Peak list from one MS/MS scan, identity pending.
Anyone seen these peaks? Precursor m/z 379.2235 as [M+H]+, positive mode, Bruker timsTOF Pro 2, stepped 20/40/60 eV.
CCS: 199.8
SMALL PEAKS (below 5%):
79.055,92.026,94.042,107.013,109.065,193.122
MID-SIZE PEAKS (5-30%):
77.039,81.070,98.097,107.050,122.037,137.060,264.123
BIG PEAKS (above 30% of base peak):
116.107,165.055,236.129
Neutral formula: C20H30N2O5
2D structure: COc1cc(OC)cc(C(=O)NC(C(=O)NC2CCCCC2O)C(C)C)c1
Proper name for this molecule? 2-[(3,5-dimethoxyphenyl)formamido]-N-(2-hydroxycyclohexyl)-3-methylbutanamide
